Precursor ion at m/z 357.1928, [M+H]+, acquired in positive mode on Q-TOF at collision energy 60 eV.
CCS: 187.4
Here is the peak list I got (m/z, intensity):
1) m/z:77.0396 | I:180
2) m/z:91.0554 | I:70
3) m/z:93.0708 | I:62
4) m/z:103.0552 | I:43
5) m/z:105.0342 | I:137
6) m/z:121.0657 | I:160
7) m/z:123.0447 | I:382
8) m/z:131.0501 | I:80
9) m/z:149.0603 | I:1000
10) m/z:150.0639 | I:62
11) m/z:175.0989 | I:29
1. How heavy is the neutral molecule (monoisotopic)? 356.1848
2. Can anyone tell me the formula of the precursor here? C19H25N4O3+
3. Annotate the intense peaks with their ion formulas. 149.0603 C9H9O2+; 131.0501 C9H7O+; 123.0447 C7H7O2+; 121.0657 C8H9O+; 105.0342 C7H5O+; 93.0708 C7H9+; 91.0554 C7H7+; 77.0396 C6H5+
4. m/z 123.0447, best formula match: C7H7O2+
5. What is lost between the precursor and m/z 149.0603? C10H16N4O
6. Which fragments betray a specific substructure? 91.0554 = benzyl/tropylium, 77.0396 = phenyl
7. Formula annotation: C19H24N4O3
8. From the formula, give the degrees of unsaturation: 10
9. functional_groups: methoxy; tertiary amine; benzene ring; pyrrolidine
10. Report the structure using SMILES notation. COC1CC(c2nc(C3CC3)n[nH]2)N(Cc2ccc3c(c2)OCCO3)C1
